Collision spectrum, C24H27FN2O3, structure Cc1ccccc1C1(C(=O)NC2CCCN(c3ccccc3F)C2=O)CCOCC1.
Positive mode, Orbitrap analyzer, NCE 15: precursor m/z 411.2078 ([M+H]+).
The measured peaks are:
>30%: [175.1118 [C12H15O+] 209.1087 [C11H14FN2O+] 411.2079 [C24H28FN2O3+]]
5-30%: [131.0855 [C10H11+] 219.0931 [C12H12FN2O+] 393.1972 [C24H26FN2O2+]]
<5%: [145.1010 [C11H13+] 157.1011 [C12H13+]]
